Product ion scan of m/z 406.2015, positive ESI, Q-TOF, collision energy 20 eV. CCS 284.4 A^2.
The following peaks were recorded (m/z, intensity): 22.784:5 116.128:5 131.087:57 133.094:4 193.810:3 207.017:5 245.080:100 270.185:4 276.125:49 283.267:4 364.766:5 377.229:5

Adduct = [M+H]+
Formula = C25H27NO4
Smiles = COc1ccc2c(C)c(CCC(=O)N(C)C3CCCc4ccccc43)c(=O)oc2c1
